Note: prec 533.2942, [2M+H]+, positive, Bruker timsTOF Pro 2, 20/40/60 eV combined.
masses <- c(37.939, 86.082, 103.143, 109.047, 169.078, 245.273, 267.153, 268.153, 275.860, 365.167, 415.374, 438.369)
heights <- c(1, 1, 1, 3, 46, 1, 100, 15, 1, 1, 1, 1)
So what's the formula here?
C14H19FN2O2
Resolved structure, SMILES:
O=C(NCc1cccc(F)c1)NC1CCC(O)CC1
Molecule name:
1-[(3-fluorophenyl)methyl]-3-(4-hydroxycyclohexyl)urea
